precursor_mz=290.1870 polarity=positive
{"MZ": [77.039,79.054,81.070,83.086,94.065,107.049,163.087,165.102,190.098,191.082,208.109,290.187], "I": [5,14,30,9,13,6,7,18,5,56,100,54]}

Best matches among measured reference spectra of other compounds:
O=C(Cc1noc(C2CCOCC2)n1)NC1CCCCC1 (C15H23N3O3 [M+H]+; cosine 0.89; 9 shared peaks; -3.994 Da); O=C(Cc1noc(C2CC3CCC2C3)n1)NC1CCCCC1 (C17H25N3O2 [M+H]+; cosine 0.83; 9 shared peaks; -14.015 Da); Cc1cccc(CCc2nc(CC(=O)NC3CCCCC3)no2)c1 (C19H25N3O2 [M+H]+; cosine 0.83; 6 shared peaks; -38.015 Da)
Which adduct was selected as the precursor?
[M+H-H2O]+
Molecular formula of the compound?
C16H25N3O3
Translate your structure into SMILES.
O=C(Cc1noc(CC2(O)CCCC2)n1)NC1CCCCC1
Any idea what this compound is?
N-cyclohexyl-2-{5-[(1-hydroxycyclopentyl)methyl]-1,2,4-oxadiazol-3-yl}acetamide
Instrument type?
Bruker timsTOF Pro 2
Energy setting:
stepped 20/40/60 eV
Collision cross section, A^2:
178.7
